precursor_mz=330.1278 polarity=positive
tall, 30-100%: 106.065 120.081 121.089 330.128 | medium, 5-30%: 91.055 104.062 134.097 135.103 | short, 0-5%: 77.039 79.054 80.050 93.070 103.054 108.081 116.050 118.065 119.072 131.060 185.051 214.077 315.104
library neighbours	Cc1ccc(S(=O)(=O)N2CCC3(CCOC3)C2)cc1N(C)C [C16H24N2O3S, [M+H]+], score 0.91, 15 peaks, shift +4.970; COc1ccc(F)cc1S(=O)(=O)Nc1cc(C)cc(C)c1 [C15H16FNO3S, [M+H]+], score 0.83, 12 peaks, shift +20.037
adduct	[M+H]+
formula	C17H19N3O2S
fragments	121.089 C8H11N+, 120.081 C8H10N+, 106.065 C7H8N+
diagnostic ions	91.055 = benzyl/tropylium, 77.039 = phenyl
rdbe	10
name	N-[(3-cyanophenyl)methyl]-3-(dimethylamino)-4-methylbenzene-1-sulfonamide
smiles	Cc1ccc(S(=O)(=O)NCc2cccc(C#N)c2)cc1N(C)C
instrument	Bruker timsTOF Pro 2
collision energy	stepped 20/40/60 eV
ccs	171.1
